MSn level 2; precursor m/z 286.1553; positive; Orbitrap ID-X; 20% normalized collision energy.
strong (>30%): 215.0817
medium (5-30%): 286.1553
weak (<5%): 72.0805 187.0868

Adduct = [M+H]+
Formula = C16H19N3O2
Smiles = CC1CC1NC(=O)CCCc1nc2ccccc2c(=O)[nH]1
